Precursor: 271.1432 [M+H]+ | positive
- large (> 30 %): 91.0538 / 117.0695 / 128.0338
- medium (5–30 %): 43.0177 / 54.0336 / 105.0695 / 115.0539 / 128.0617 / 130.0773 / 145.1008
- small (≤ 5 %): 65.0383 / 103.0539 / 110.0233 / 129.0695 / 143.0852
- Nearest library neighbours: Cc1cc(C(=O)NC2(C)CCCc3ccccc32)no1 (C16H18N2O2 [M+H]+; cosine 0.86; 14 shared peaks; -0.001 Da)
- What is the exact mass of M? 270.1368
- Possible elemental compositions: C9H15FN8O (+2.4 ppm), C16H18N2O2 (-3.3 ppm), C8H20ClFN6O (-4.4 ppm); 10 CHNOPSFCl formulas within 5 ppm
- Give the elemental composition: C16H18N2O2
- Precursor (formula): C16H19N2O2+
- Proposed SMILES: n1oc(C)cc1C(=O)N1CCC(Cc2ccccc2)C1
- Instrument: Orbitrap ID-X
- CE: NCE 60%
